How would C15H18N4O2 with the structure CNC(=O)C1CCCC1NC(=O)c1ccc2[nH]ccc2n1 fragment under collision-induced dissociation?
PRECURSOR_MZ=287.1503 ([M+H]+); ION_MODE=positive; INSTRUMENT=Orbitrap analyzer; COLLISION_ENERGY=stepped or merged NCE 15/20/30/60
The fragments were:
weak, <5%: 65.0384 [C5H5+], 117.0445 [C7H5N2+], 163.0502, 259.1442
medium, 5-30%: 67.0540 [C5H7+], 144.0556 [C8H6N3+], 162.0662 [C8H8N3O+], 218.1177, 287.1505 [C15H19N4O2+]
strong, >30%: 95.0490 [C6H7O+], 135.0551 [C7H7N2O+], 256.1081 [C14H14N3O2+]
